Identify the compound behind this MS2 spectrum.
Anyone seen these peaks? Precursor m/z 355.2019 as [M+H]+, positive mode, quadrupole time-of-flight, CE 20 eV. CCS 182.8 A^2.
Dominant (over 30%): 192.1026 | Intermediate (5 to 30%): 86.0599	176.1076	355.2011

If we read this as [M+H]+, the neutral should be 355.2019 - 1.0073 = 354.1946 Da.
formula_candidates=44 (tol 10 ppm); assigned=C21H26N2O3; error=+0.8 ppm; rdbe=10
Explaining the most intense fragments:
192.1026 C11H14NO2+, loss of C10H13NO
176.1076 C11H14NO+, loss of C10H13NO2
86.0599 C4H8NO+, loss of C17H19NO2
Fragment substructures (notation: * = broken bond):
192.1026 *Cc1ccc(OCC(=O)NCC)cc1
176.1076 *CN1CC(C)(C)Oc2ccccc21
86.0599 *CC(=O)NCC
Match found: C21H26N2O3 / CCNC(=O)COc1ccc(CN2CC(C)(C)Oc3ccccc32)cc1
